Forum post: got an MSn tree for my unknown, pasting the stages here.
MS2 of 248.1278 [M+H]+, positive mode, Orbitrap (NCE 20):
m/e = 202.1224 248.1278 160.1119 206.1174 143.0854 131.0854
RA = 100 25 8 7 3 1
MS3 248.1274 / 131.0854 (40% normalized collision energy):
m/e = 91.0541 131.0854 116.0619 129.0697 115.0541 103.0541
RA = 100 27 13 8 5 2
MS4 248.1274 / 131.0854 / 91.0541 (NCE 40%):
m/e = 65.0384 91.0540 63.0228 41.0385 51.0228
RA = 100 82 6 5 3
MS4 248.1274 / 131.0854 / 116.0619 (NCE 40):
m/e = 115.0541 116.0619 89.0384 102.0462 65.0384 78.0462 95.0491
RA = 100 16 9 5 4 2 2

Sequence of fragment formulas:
C14H18NO3+, minus C4H7NO3 gives C10H11+, minus C3H4 gives C7H7+
C14H18NO3+, minus C4H7NO3 gives C10H11+, minus CH3 gives C9H8+
{"formula": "C14H17NO3", "smiles": "CC(=O)N1CCC(C(=O)O)(c2ccccc2)CC1", "name": "1-acetyl-4-phenylpiperidine-4-carboxylic acid"}
